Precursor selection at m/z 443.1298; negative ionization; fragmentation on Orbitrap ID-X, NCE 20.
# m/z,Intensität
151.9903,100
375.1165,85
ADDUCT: [M+Cl]-
CANDIDATE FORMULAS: C24H25ClN2O2 (-0.1 ppm), C22H29FO2S2 (+2.7 ppm), C14H25FN6O5S (+3.1 ppm); 77 CHNOPSFCl formulas within 5 ppm
FORMULA: C24H25ClN2O2
CLASS: Benzenoids / Naphthalenes
SMILES: CC(C)(Cc1ccc2ccccc2c1)NCC(O)COc1cccc(Cl)c1C#N
